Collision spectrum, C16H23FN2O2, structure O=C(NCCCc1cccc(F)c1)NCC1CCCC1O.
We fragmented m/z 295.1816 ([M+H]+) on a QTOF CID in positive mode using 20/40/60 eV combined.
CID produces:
295.182; 21 = C16H24FN2O2+
277.172; 90 = C16H22FN2O+
154.104; 14 = C9H13FN+
116.108; 52 = C6H14NO+
109.046; 32 = C7H6F+
98.097; 100 = C6H12N+
81.071; 40 = C6H9+
79.055; 13
77.039; 3
